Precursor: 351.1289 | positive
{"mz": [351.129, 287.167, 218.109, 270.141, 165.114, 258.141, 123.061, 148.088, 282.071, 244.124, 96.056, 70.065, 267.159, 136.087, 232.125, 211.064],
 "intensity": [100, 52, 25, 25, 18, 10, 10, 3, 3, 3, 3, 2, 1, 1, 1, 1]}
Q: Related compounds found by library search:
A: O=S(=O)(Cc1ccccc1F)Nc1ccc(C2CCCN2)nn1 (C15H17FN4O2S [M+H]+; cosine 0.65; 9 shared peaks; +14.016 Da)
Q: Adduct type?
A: [M+H]+
Q: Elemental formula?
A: C16H19FN4O2S
Q: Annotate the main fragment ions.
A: 282.071 C12H13FN3O2S+; 123.061 C8H8F+
Q: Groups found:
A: secondary amine, sulfonamide, benzene ring, pyrrolidine, aryl fluoride
Q: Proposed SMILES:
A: Cc1ccc(CS(=O)(=O)Nc2ccc(C3CCCN3)nn2)c(F)c1
Q: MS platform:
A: Bruker timsTOF Pro 2
Q: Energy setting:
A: 20 eV
Q: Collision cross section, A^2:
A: 179.7
